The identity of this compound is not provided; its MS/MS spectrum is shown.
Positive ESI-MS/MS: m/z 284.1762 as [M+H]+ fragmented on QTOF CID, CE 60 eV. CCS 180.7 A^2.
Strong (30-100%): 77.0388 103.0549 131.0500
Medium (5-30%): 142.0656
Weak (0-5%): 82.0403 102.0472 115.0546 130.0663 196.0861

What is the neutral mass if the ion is [M+H]+? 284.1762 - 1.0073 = 283.1689 Da.
Taking C17H21N3O from the 15 candidates at 10 ppm (+1.6 ppm error, RDBE 9).
Annotated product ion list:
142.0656 C10H8N+, loss of C7H14N2O
131.0500 C9H7O+, loss of C8H15N3
115.0546 C9H7+, loss of C8H15N3O
103.0549 C8H7+, loss of C9H15N3O
102.0472 C8H6+, loss of C9H16N3O
77.0388 C6H5+, loss of C11H17N3O; phenyl
The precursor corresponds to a C17H21N3O species with structure CCCn1cc(NC(=O)c2ccc(C3CCC3)cc2)cn1.
